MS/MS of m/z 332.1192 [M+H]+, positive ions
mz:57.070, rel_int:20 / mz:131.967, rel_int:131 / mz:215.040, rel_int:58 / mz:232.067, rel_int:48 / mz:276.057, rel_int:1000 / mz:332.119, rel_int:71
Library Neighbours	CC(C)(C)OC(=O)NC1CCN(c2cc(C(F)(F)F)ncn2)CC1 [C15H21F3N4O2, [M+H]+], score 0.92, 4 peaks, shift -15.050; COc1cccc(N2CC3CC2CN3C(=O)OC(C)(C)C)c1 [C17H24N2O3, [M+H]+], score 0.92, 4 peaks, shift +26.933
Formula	C14H22ClN3O2S
Smiles	CC(C)(C)OC(=O)NC1CCN(Cc2cnc(Cl)s2)CC1
Instrument	Orbitrap ID-X
Collision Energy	NCE 20%
